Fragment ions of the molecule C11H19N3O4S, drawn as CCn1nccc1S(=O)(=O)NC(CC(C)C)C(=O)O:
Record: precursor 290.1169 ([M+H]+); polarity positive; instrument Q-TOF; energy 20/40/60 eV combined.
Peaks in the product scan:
s (over 30%): m/z 130.9913 [C3H3N2O2S+] 216.0807 [C8H14N3O2S+] 244.1119 [C10H18N3O2S+] 290.1174 [C11H20N3O4S+]
m (5 to 30%): m/z 70.0657 [C4H8N+] 99.0014 [C3H3N2S+] 117.0121 [C3H5N2OS+] 148.0178 [C3H6N3O2S+] 157.0072 [C5H5N2O2S+] 159.0226 [C5H7N2O2S+] 160.0182 [C4H6N3O2S+] 174.0335 [C5H8N3O2S+] 188.0495 [C6H10N3O2S+]
w (up to 5%): m/z 83.0248 85.0893 [C5H11N+] 86.0971 [C5H12N+] 97.0763 [C5H9N2+] 102.0918 [C5H12NO+] 114.9964 [C3H3N2OS+] 149.0025
